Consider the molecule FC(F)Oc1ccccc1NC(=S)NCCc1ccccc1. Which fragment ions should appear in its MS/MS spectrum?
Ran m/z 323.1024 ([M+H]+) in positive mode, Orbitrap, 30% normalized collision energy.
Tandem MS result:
(105.0699,100) (120.0444,53) (122.0965,8) (130.0652,3) (140.0508,40) (160.0570,7) (164.0530,9) (182.0072,9) (323.1028,5)
